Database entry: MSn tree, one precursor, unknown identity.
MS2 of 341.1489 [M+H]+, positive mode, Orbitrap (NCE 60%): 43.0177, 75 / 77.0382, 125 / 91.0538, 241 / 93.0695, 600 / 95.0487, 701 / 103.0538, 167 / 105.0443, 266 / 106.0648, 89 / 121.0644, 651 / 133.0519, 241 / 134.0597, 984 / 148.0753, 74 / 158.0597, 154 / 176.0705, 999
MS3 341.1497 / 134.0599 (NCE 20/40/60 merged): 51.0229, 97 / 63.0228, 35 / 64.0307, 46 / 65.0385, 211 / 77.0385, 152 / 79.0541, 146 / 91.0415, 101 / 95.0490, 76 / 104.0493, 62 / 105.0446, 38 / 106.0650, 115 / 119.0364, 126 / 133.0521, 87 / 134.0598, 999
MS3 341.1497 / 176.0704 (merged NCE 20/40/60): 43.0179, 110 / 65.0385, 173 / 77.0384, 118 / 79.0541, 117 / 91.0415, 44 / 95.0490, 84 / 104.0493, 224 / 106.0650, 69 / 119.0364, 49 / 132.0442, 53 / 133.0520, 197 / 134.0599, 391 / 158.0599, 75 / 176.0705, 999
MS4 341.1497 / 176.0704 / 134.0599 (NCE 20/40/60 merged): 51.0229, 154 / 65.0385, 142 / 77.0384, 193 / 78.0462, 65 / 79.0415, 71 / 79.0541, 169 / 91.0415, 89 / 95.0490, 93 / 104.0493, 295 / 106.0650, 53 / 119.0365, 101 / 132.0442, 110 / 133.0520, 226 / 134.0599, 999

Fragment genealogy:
C19H21N2O4+, minus C11H13NO3 gives C8H8NO+
C19H21N2O4+, minus C9H11NO2 gives C10H10NO2+, minus C2H2O gives C8H8NO+
- Formula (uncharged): C19H20N2O4
- Structural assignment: c1ccc(OC(C)C(=O)NCc2ccc(-c3c(C)noc3C)o2)cc1
